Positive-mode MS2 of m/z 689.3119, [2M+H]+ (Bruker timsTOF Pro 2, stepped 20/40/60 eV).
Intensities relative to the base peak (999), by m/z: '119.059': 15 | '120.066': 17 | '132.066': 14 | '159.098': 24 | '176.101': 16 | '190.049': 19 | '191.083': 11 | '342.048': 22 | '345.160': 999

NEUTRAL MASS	344.1525
PRECURSOR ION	C44H41N4O4+
FORMULA	C22H20N2O2
SMILES	OC(COc1ccc(-c2ccccc2)cc1)Cn1cnc2ccccc21
